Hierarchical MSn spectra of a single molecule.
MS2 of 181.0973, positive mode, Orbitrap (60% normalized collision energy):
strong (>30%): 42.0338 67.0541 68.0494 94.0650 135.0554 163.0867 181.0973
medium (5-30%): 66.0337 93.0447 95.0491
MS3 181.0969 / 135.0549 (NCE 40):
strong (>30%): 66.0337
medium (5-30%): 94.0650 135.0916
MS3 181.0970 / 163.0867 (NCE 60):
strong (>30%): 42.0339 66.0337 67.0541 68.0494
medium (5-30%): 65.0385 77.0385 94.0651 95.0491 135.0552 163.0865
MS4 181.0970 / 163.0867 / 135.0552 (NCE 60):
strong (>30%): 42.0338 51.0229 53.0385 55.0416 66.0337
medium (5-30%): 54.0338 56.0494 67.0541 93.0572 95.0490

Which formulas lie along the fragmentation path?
C9H13N2O2+, minus C2H6O gives C7H7N2O+
C9H13N2O2+, minus H2O gives C9H11N2O+, minus C2H4 gives C7H7N2O+
ADDUCT	[M+H]+
FORMULA	C9H12N2O2
SMILES	Cn1nc(C(=O)O)c2c1CCCC2
NAME	1-METHYL-4,5,6,7-TETRAHYDRO-1H-INDAZOLE-3-CARBOXYLIC ACID
